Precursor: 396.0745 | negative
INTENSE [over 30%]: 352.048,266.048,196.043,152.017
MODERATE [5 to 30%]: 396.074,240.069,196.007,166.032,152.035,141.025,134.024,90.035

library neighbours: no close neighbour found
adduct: [M-H]-
neutral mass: 397.0831
candidate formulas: C13H18ClF6N3S (+0.9 ppm), C17H19NO8S (-3.4 ppm), C14H19F3N3O3PS (-4.8 ppm); 92 CHNOPSFCl formulas within 5 ppm
formula: C17H19NO8S
groups: ester; lactam; alcohol; thioether
smiles: C1(=O)C(C(C)O)C2SC(C3CCCO3)=C(C(=O)OCc3oc(=O)oc3C)N12
name: Faropenem daloxate
instrument: Orbitrap ID-X, MSn scans merged into one pseudo-MS2
collision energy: merged NCE 15/20/40/60
